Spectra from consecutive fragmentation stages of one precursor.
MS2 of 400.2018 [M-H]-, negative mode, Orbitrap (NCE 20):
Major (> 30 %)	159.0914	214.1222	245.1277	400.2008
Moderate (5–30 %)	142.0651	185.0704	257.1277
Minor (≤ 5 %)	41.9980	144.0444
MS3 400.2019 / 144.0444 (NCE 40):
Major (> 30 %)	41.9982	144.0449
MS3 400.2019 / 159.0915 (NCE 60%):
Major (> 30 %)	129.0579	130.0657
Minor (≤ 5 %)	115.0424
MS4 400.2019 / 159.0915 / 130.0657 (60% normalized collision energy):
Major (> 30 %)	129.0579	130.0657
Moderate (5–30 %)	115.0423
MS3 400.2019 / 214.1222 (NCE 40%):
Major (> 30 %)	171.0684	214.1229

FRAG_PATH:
C25H26N3O2-, minus C16H20N2O gives C9H6NO-
C25H26N3O2-, minus C11H10N2O gives C14H16NO-
FORMULA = C25H27N3O2
SMILES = CC(C)CC(C(=O)N1CCc2[nH]c3ccccc3c2C1)N1Cc2ccccc2C1=O
